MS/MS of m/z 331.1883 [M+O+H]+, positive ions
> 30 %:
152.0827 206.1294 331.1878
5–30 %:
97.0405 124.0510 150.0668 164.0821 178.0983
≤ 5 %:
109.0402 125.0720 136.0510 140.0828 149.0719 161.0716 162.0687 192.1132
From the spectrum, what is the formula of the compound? C16H22N6O
Parent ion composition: C16H23N6O2+
Translate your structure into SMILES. CCOc1cc(N2CCCC(c3nncn3C3CC3)C2)ncn1
Which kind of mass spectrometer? Bruker timsTOF Pro 2
CE: stepped 20/40/60 eV
Collision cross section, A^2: 176.8
